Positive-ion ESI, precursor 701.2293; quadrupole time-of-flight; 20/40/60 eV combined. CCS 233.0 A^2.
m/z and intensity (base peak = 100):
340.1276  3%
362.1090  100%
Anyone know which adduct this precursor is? [2M+Na]+. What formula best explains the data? C16H16F3N3O2. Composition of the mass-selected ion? C32H32F6N6NaO4+.
